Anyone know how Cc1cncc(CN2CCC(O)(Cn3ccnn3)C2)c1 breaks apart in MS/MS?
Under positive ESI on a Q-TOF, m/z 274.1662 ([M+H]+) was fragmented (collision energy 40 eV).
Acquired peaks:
m/z = 77.040 79.055 93.058 106.066 107.073 108.081 120.082 189.139
RA = 25 23 5 100 23 44 7 5
label = [C6H5+] - [C6H7N+] [C7H8N+] [C7H9N+] [C7H10N+] [C8H10N+] [C12H17N2+]
